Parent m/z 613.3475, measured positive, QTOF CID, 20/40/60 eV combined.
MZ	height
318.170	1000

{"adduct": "[2M+Na]+", "formula": "C17H21N5", "precursor_ion": "C34H42N10Na+", "fragments": "318.170 C17H21N5Na+"}
